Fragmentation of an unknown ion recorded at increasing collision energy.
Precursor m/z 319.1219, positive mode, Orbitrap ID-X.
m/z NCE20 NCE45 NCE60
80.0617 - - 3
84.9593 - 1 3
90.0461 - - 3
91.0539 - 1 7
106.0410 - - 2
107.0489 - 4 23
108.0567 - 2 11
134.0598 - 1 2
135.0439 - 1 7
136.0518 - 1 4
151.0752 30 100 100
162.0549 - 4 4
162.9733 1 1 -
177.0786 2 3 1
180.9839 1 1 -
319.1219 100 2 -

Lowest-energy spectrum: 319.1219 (C15H19N4O2S+) on top. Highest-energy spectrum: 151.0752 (C9H11O2+) on top.
Q: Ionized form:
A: [M+H]+
Q: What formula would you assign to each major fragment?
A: 151.0752 C9H11O2+, 107.0489 C7H7O+
Q: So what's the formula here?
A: C15H18N4O2S
Q: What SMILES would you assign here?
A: COc1ccc(Cc2nn3c(C(C)C)nnc3s2)cc1OC
